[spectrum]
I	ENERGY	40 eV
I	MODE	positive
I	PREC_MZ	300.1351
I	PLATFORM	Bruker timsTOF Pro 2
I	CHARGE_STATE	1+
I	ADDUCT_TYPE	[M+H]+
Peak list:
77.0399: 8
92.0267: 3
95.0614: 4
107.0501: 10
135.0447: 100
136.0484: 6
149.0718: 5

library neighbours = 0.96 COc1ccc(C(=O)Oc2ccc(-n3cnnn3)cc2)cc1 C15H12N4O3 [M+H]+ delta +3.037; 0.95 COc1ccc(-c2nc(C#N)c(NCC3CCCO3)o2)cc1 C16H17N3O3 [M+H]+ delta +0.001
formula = C16H17N3O3
fragments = 149.0718 C8H9N2O+; 135.0447 C8H7O2+; 107.0501 C7H7O+; 95.0614 C5H7N2+; 77.0399 C6H5+
smiles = N(C(=O)CCNC(=O)c1ccc(OC)cc1)c1cccnc1
